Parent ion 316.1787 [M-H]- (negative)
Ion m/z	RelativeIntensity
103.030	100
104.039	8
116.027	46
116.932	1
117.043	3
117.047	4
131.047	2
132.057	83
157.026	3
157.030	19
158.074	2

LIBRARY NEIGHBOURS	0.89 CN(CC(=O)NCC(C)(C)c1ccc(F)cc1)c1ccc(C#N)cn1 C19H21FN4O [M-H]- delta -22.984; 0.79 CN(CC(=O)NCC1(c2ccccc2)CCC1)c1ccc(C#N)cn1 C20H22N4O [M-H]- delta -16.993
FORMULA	C16H23N5O2
SMILES	N(C)(CC(=O)NC(C(=O)N(C)C)C(C)C)c1ccc(C#N)cn1
INSTRUMENT	Bruker timsTOF Pro 2
COLLISION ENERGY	60 eV
CCS	176.9
